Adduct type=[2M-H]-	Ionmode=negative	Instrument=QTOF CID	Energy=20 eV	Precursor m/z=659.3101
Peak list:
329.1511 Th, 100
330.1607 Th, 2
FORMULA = C18H22N2O4
PRECURSOR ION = C36H43N4O8-
FRAGMENTS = 329.1511 C18H21N2O4-
RDBE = 9
